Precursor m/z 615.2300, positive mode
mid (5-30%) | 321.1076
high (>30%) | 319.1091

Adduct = [2M+Na]+
Formula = C14H20N2O3S
Instrument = Bruker timsTOF Pro 2
Collision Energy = 20/40/60 eV combined
Ccs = 251.2
